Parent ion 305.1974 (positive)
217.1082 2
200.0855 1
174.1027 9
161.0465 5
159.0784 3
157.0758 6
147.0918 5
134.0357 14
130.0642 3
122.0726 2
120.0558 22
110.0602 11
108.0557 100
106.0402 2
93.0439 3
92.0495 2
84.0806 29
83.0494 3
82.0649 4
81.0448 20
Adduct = [M+H-H2O]+
Formula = C16H26N4O3
Name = 1-(1-tert-butyl-4-cyano-1H-pyrrol-2-yl)-3-(2-hydroxy-4-methoxy-2-methylbutyl)urea
Smiles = COCCC(C)(O)CNC(=O)Nc1cc(C#N)cn1C(C)(C)C
Instrument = Bruker timsTOF Pro 2
Collision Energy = 40 eV
Ccs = 179.2
